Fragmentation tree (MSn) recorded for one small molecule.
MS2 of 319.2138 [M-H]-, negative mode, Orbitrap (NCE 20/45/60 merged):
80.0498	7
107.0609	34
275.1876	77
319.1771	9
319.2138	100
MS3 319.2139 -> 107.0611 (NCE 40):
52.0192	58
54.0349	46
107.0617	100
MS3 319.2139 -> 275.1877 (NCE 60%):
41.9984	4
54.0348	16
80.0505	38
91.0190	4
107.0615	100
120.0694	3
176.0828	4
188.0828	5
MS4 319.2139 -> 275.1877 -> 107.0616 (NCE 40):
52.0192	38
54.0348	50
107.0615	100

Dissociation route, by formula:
C17H27N4O2- -(C11H20N2O2)-> C6H7N2-
C17H27N4O2- -(C2H4O)-> C15H23N4O- -(C9H16N2O)-> C6H7N2-
1. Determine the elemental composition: C17H28N4O2
2. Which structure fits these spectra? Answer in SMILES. CC(C)CN1CCN(C(=O)c2n[nH]c3c2CC(C)OC3C)CC1
